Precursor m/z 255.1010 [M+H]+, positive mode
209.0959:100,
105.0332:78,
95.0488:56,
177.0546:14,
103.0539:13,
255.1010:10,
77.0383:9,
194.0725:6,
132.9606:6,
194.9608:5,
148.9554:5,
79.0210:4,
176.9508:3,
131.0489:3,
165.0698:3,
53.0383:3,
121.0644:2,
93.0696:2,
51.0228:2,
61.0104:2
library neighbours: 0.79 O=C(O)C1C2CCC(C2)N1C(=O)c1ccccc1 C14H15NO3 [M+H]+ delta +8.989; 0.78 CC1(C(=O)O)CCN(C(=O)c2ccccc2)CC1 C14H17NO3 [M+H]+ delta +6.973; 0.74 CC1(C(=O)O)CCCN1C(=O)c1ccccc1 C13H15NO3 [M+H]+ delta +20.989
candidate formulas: C11H15ClN4O (+1.1 ppm), C16H14O3 (-2.2 ppm), C11H23ClS2 (+3.0 ppm), C8H16ClFN4O2 (-3.4 ppm), C9H11FN6O2 (+3.8 ppm); 12 CHNOPSFCl formulas within 5 ppm
formula: C16H14O3
fragments: 209.0959 C15H13O+, 194.0725 C14H10O+, 177.0546 C10H9O3+, 105.0332 C7H5O+, 103.0539 C8H7+, 77.0383 C6H5+
smiles: CC(C(=O)O)c1cccc(C(=O)c2ccccc2)c1
instrument: Orbitrap ID-X
collision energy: merged NCE 20/30/60
